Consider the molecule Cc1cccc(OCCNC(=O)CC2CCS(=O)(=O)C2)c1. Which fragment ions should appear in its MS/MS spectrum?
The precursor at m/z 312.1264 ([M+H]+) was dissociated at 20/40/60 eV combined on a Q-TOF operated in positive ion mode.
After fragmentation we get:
S (> 30 %): m/z 204.0694 [C8H14NO3S+]
M (5–30 %): m/z 110.0602 [C6H8NO+],124.0760 [C7H10NO+],133.0321 [C5H9O2S+],139.0992 [C8H13NO+],160.0431 [C6H10NO2S+],161.0273 [C6H9O3S+],312.1266 [C15H22NO4S+]
W (≤ 5 %): m/z 138.0920 [C8H12NO+],152.1077 [C9H14NO+],206.0666,218.1183 [C13H16NO2+]
